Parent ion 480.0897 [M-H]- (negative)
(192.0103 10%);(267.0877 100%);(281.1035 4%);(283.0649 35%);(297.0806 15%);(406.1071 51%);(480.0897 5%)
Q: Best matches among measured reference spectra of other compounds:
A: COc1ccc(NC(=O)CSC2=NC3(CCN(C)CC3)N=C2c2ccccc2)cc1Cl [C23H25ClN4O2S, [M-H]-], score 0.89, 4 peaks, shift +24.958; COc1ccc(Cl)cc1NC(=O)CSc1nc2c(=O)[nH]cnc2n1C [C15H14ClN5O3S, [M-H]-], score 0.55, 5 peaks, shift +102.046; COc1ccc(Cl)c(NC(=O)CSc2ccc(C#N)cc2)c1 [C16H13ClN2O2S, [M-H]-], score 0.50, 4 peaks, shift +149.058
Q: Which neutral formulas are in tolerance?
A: C23H20ClN5O3S (-1.2 ppm), C16H23ClF3NO10 (+1.5 ppm), C15H19Cl2F2N9O3 (+2.9 ppm), C23H17ClFN5O4 (+3.5 ppm), C14H26Cl2F5N3O3S (-4.6 ppm); 199 CHNOPSFCl formulas within 5 ppm
Q: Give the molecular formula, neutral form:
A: C23H20ClN5O3S
Q: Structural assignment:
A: COc1ccc(NC(=O)CSc2nc3nccnc3c(=O)n2Cc2ccc(C)cc2)cc1Cl
Q: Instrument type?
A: Orbitrap ID-X
Q: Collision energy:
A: NCE 15
